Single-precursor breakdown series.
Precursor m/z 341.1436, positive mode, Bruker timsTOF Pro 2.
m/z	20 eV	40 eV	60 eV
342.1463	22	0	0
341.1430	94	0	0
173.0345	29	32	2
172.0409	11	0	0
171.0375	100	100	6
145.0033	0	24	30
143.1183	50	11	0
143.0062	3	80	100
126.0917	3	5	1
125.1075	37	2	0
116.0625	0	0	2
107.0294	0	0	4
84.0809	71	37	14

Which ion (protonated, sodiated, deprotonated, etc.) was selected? [M+H]+. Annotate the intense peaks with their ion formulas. 171.0375 C9H9ClF+, 143.1183 C7H15N2O+, 125.1075 C7H13N2+, 84.0809 C5H10N+. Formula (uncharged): C17H22ClFN2O2. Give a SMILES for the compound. CC(=O)NC1CCCN(C(=O)C(C)(C)c2ccc(Cl)cc2F)C1.
